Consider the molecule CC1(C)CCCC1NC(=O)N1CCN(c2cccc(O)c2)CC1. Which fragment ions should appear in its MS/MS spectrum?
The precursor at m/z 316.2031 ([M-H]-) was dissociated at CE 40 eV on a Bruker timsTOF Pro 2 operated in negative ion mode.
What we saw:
strong (>30%): 120.0463 [C7H6NO-] 177.1037 [C10H13N2O-]
medium (5-30%): 108.0464 [C6H6NO-]
weak (<5%): 93.0355 [C6H5O-] 107.0373 [C6H5NO-] 122.0611 [C7H8NO-]
